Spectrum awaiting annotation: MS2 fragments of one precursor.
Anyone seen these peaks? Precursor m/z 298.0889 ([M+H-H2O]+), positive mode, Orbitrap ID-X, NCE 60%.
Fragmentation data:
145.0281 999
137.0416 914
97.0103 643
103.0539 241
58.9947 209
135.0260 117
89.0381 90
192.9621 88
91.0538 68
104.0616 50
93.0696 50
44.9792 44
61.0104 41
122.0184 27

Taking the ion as [M+H-H2O]+, the neutral mass is 298.0889 + 17.0033 = 315.0922 Da.
Accurate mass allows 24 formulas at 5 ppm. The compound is C17H17NO3S (-2.3 ppm, 10 rings plus double bonds).
Interpretation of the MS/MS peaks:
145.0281 C9H5O2+, loss of C8H11NS
137.0416 C8H9S+, loss of C9H7NO2
135.0260 C8H7S+, loss of C9H9NO2
103.0539 C8H7+, loss of C9H9NO2S
97.0103 C5H5S+, loss of C12H11NO2
91.0538 C7H7+, loss of C10H9NO2S
89.0381 C7H5+, loss of C10H11NO2S
Annotation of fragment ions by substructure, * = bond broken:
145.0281 *C(=O)c1cc2ccccc2o1
137.0416 *CC(*)(C)Cc1ccsc1
135.0260 *CC(*)(C)Cc1ccsc1
97.0103 *Cc1ccsc1
What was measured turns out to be C(C)(O)(CNC(=O)c1cc2ccccc2o1)Cc1ccsc1, i.e. C17H17NO3S.
